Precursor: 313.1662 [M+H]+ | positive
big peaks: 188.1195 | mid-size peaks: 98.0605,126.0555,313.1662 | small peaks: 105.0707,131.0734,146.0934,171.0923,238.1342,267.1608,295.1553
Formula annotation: C17H20N4O2. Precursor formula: C17H21N4O2+. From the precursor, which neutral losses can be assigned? H2O (water) to 295.1553. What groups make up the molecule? amide; lactam; benzene ring; pyrazole. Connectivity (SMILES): c1(C)cc(C)cc(-c2cc(NC(=O)C3CCNC(=O)C3)[nH]n2)c1. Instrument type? Bruker timsTOF Pro 2. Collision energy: stepped 20/40/60 eV. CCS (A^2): 181.8.
